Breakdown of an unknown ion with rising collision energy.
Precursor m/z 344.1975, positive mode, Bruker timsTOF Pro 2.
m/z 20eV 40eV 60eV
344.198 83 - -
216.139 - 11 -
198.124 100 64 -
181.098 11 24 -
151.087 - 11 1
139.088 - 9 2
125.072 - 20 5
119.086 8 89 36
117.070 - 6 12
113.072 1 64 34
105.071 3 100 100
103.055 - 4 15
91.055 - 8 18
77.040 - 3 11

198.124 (C9H16N3O2+) is most intense at low collision energy but is overtaken by 105.071 (C8H9+) at high collision energy.
ADDUCT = [M+H]+
FRAGMENTS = 216.139 C14H18NO+; 198.124 C9H16N3O2+; 181.098 C9H13N2O2+; 151.087 C8H11N2O+; 125.072 C6H9N2O+; 119.086 C9H11+; 117.070 C9H9+; 113.072 C5H9N2O+
FORMULA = C19H25N3O3
SMILES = O=C(CCc1ccccc1C)NC1COCC1Oc1cnn(CC)c1
